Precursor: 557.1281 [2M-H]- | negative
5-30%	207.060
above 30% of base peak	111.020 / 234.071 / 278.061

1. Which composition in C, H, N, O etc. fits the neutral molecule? C12H13N3O3S
2. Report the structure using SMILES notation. Cc1csc(C(=O)NCCn2cnc(C(=O)O)c2)c1
3. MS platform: Bruker timsTOF Pro 2
4. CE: 40 eV
5. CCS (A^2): 213.8
